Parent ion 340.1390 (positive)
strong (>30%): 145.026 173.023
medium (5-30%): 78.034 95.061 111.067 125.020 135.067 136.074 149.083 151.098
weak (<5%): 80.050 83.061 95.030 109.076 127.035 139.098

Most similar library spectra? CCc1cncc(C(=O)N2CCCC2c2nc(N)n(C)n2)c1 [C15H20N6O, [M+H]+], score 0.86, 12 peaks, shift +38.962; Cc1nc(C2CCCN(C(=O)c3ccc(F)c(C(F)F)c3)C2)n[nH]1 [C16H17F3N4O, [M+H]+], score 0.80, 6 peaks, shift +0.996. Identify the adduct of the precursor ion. [M+H]+. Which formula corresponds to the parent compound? C15H16F3N5O. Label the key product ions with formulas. 173.023 C8H4F3O+; 151.098 C7H11N4+; 145.026 C7H4F3+; 111.067 C4H7N4+; 78.034 C5H4N+. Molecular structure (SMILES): Cn1nc(C2CCCN2C(=O)c2ccc(F)c(C(F)F)c2)nc1N. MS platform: Bruker timsTOF Pro 2. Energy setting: 60 eV.
